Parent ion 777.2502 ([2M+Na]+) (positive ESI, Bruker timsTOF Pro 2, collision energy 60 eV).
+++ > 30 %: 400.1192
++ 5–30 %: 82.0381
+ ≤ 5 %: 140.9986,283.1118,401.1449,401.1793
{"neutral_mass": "377.1297", "formula": "C19H23NO5S", "groups": "amide; sulfone; benzene ring; furan", "smiles": "CC(C)Oc1ccc(C(=O)N(Cc2ccco2)C2CCS(=O)(=O)C2)cc1", "name": "N-(1,1-dioxo-1lambda6-thiolan-3-yl)-N-[(furan-2-yl)methyl]-4-(propan-2-yloxy)benzamide"}
